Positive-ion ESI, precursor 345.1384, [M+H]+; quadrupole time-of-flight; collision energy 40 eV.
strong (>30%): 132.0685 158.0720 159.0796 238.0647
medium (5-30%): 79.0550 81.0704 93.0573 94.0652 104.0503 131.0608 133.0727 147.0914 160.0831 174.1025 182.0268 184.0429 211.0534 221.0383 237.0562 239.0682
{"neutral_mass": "344.1307", "precursor_ion": "C17H21N4O2S+", "fragments": "238.0647 C10H12N3O2S+, 158.0720 C9H8N3+, 132.0685 C8H8N2+", "formula": "C17H20N4O2S", "rdbe": "10", "groups": "aniline nitrogen; nitrile; benzene ring; pyrazole", "smiles": "c1ccc(S(C)(=O)=O)c(-n2cc(NC3CCC(C#N)CC3)cn2)c1", "name": "4-{[1-(2-methanesulfonylphenyl)-1H-pyrazol-4-yl]amino}cyclohexane-1-carbonitrile"}
